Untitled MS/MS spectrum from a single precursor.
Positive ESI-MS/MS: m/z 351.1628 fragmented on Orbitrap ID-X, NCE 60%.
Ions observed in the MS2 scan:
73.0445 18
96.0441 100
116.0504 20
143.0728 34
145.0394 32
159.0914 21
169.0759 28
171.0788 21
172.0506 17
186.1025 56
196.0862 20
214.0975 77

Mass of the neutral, [M+H]+ basis: 351.1628 - 1.0073 = 350.1555 Da
5 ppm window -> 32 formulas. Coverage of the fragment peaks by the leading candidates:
C17H20F2N4O2 +0.3 ppm, 100%
C12H18N10O3 -2.3 ppm, 91%
C20H19FN4O +3.5 ppm, 100%
Fragment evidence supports C17H20F2N4O2 and C20H19FN4O equally; accepted formula C17H20F2N4O2 at +0.3 ppm with RDBE 9.
Formulas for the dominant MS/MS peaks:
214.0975 C12H12N3O+, loss of C5H9F2NO
196.0862 C12H10N3+, loss of C5H11F2NO2
186.1025 C11H12N3+, loss of C6H9F2NO2
171.0788 C10H9N3+, loss of C7H12F2NO2
169.0759 C11H9N2+, loss of C6H12F2N2O2
145.0394 C8H5N2O+, loss of C9H16F2N2O
116.0504 C5H7FNO+, loss of C12H14FN3O
96.0441 C5H6NO+, loss of C12H15F2N3O
73.0445 C4H6F+, loss of C13H15FN4O2
Assign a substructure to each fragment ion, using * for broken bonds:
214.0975 *C(=O)c1cnn(-c2ccccn2)c1C(C)C
186.1025 *c1cnn(-c2ccccn2)c1C(C)C
96.0441 *C(=O)N1CCC(*)C1
The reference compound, CC(C)c1c(C(=O)N2CCC(OC(F)F)C2)cnn1-c1ccccn1, has the formula C17H20F2N4O2.
